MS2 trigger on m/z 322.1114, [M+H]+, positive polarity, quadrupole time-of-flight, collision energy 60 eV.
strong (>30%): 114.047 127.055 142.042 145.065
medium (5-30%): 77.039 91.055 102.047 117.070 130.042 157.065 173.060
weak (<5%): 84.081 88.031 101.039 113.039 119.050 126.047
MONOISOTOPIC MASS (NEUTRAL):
321.1035
What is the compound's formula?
C16H19NO4S
Which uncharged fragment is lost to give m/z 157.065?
C5H11NO3S
Which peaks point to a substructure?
77.039 = phenyl
Number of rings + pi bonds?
8
Molecular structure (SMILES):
COc1ccc(S(=O)(=O)NCC2CCCO2)c2ccccc12
